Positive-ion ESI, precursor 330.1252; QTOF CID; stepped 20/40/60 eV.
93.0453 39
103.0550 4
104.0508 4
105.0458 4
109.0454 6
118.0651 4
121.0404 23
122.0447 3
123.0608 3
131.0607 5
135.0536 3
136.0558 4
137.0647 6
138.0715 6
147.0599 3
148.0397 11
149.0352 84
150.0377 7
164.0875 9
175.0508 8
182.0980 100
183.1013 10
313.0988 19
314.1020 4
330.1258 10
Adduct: [M+H]+
Formula: C17H16FN3O3
Fragments: 313.0988 C17H14FN2O3+; 182.0980 C10H13FNO+; 175.0508 C9H7N2O2+; 164.0875 C10H11FN+; 148.0397 C8H6NO2+; 137.0647 C8H8FN+; 109.0454 C7H6F+; 93.0453 C5H5N2+
Smiles: NC(=O)c1ncccc1C(=O)N1CCOC(c2ccccc2F)C1
